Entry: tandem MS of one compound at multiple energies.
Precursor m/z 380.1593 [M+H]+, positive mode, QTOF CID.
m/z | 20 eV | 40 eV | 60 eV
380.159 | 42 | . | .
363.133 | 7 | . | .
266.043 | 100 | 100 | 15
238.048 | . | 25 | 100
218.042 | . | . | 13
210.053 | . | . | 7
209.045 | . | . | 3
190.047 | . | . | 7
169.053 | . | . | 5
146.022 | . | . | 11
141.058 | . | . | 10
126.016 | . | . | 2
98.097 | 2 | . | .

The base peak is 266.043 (C13H7F3NO2+) when the collision energy is low and 238.048 (C12H7F3NO+) when it is high.
FORMULA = C19H20F3N3O2
SMILES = CC1CC(N)CCN1C(=O)c1ccc(Oc2ccc(C(F)(F)F)cn2)cc1
